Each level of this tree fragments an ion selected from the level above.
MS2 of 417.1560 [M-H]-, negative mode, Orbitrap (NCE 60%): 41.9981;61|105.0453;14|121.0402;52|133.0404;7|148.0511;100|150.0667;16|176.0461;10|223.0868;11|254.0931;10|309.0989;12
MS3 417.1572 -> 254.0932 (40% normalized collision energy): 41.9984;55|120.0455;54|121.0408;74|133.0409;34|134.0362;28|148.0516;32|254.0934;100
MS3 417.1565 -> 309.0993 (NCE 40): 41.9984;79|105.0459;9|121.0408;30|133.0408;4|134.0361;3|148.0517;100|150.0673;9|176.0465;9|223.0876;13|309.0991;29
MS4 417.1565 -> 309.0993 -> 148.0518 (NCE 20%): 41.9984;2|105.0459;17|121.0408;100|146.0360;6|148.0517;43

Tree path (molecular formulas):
C23H21N4O4- -(C9H9NO2)-> C14H12N3O2-
C23H21N4O4- -(C7H8O)-> C16H13N4O3- -(C9H7NO2)-> C7H6N3O-
- What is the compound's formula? C23H22N4O4
- SMILES: O=c1[nH]cnc2c1CCN(C(=O)c1ccc(CNC(=O)OCc3ccccc3)cc1)C2
